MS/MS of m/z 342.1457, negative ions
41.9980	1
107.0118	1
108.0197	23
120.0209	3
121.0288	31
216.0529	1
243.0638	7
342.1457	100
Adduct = [M-H]-
Neutral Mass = 343.1532
Formula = C18H21N3O4
Smiles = COC(=O)c1ccc(C(=O)Nc2cnn(CC3CCCCO3)c2)cc1
Instrument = Orbitrap ID-X
Collision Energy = stepped or merged NCE 20/45/60
